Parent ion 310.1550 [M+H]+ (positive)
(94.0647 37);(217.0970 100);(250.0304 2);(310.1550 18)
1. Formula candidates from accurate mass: C18H19N3O2 (0.0 ppm), C11H19N9S (-2.2 ppm), C11H16FN9O (+5.0 ppm); 14 CHNOPSFCl formulas within 5 ppm
2. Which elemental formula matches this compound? C18H19N3O2
3. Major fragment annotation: 217.0970 C12H13N2O2+; 94.0647 C6H8N+
4. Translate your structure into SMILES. Cc1ccc(NC(=O)Nc2ccccc2)cc1N1CCCC1=O
5. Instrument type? Orbitrap ID-X
6. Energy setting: NCE 20
